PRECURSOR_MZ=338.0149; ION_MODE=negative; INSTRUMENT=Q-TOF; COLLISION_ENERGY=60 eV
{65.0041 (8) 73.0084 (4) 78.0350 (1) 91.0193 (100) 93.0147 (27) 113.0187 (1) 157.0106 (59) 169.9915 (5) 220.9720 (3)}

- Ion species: [M-H]-
- Possible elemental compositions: C11H11F2NO7S (-0.7 ppm), C8H12F3NO8S (-4.1 ppm), C15H9N5OS2 (-7.9 ppm); 104 CHNOPSFCl formulas within 10 ppm
- Based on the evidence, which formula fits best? C11H11F2NO7S
- Precursor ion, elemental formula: C11H10F2NO7S-
- Assigned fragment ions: 157.0106 C7H3F2O2-, 93.0147 C6H2F-, 91.0193 C6H3O-
- Unsaturation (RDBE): 6
- Structure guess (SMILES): CC(O)C(NS(=O)(=O)c1ccc2c(c1)OC(F)(F)O2)C(=O)O
- Library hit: (2S,3S)-2-(2,2-difluoro-1,3-dioxaindane-5-sulfonamido)-3-hydroxybutanoic acid
